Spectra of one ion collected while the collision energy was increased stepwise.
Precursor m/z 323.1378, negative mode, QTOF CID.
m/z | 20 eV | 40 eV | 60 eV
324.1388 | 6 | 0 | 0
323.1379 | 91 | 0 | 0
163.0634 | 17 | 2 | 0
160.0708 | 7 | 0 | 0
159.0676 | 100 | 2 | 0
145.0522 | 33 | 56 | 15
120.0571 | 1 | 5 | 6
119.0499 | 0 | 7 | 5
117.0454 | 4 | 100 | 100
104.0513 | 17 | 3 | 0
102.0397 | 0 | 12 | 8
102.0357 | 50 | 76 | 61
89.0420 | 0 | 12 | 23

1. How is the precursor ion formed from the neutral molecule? [M-H]-
2. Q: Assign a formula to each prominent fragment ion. 163.0634 C7H7N4O-, 159.0676 C8H7N4-, 145.0522 C7H5N4-
3. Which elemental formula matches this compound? C15H16N8O
4. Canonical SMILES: O=C(Cn1nnc(-c2ccccc2)n1)NC1CCc2ncnn2C1
